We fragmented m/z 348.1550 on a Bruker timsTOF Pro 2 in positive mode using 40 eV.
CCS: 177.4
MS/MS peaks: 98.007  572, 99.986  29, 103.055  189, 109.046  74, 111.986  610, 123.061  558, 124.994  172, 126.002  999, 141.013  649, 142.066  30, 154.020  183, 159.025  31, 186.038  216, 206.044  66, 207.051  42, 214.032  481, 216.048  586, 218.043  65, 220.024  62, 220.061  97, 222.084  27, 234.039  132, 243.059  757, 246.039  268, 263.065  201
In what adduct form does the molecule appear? [M+H]+
What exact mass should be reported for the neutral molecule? 347.1468
Annotated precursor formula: C18H23FN3OS+
Which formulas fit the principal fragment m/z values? 243.059 C13H11N2OS+, 216.048 C12H10NOS+, 141.013 C5H5N2OS+, 126.002 C5H4NOS+, 111.986 C4H2NOS+
Formula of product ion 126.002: C5H4NOS+
Product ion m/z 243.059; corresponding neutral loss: C5H12FN
Substructure-indicative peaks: 109.046 = fluorobenzyl
Elemental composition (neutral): C18H22FN3OS
Calc. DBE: 9
Does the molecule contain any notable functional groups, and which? amide; primary amine; benzene ring; thiazole; aryl fluoride
Assigned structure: NCc1nc(C(=O)N(CCc2ccc(F)cc2)C2CCCC2)cs1
